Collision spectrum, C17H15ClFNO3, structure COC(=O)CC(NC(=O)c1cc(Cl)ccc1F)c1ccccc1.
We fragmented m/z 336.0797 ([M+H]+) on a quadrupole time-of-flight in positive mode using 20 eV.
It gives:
[121.0651, 100] C8H9O+
[174.0122, 22] C7H6ClFNO+
[163.0758, 20] C10H11O2+
[262.0433, 18] C14H10ClFNO+
[131.0492, 13] C9H7O+
[156.9855, 3] C7H3ClFO+
[304.0522, 2] C16H12ClFNO2+
